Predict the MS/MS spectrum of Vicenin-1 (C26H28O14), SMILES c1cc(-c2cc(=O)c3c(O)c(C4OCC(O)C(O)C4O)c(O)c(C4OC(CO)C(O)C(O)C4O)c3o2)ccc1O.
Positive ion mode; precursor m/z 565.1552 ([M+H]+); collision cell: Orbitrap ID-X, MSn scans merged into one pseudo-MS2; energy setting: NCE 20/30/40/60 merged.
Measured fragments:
30-100%: 295.0601 [C17H11O5+] / 321.0758 [C19H13O5+] / 325.0705 [C18H13O6+] / 337.0706 [C19H13O6+] / 379.0810 [C21H15O7+] / 391.0810 [C22H15O7+] / 409.0916 [C22H17O8+] / 427.1019 [C22H19O9+] / 511.1227 [C26H23O11+]
5-30%: 121.0281 / 307.0601 [C18H11O5+] / 349.0703 [C20H13O6+] / 351.0860 [C20H15O6+] / 363.0860 [C21H15O6+] / 529.1330 [C26H25O12+] / 547.1435 [C26H27O13+]
